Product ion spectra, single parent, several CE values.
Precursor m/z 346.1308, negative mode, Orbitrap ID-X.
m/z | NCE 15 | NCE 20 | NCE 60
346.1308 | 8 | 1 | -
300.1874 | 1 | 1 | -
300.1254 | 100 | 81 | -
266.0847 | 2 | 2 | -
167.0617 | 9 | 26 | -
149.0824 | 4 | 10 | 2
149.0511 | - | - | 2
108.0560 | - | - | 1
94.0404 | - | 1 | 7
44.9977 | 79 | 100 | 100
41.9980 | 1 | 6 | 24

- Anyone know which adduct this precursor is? [M+HCOO]-
- Predicted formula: C15H16FN5O
- Structural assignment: O=C(NCc1ccc(F)cc1)NC1CN(c2cnccn2)C1
